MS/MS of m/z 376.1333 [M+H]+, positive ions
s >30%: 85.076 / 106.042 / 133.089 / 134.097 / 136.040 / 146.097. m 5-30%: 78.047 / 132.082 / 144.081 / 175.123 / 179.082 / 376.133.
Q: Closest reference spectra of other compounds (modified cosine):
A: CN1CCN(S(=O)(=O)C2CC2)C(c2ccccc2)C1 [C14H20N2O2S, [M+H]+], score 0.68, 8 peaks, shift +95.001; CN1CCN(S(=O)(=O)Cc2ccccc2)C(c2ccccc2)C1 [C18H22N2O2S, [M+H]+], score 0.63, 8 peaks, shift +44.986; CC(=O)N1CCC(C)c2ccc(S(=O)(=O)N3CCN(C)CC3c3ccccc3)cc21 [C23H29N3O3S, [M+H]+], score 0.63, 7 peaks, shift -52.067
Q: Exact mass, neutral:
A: 375.1253
Q: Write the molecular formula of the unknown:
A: C18H21N3O4S
Q: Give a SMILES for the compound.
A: O=S(=O)(Cc1ccc([N+](=O)[O-])cc1)N1CCN(C)CC1c1ccccc1
Q: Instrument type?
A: Bruker timsTOF Pro 2
Q: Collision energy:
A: 40 eV
Q: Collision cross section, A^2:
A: 185.8
